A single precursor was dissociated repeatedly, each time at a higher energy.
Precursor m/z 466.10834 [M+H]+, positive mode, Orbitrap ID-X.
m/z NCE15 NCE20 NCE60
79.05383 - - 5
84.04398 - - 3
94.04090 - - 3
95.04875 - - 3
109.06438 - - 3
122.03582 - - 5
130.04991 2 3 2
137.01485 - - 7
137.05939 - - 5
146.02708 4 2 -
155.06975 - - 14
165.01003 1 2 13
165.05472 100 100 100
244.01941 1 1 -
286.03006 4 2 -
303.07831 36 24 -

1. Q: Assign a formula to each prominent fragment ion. 303.07831 C17H16ClO3+; 165.05472 C9H9O3+; 165.01003 C9H6ClO+
2. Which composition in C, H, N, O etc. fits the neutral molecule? C22H24ClNO6S
3. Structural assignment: COc1ccc(C(=O)CC(SCC(NC(C)=O)C(=O)O)c2ccc(Cl)cc2)cc1OC
